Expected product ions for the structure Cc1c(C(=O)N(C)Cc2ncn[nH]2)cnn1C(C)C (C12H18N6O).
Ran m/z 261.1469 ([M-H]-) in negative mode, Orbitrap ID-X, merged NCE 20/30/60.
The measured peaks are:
Strong (> 30 %) at m/z 81.045 [C4H5N2-],123.092 [C7H11N2-],180.114 [C9H14N3O-],261.146 [C12H17N6O-].
Medium (5–30 %) at m/z 111.067 [C4H7N4-].
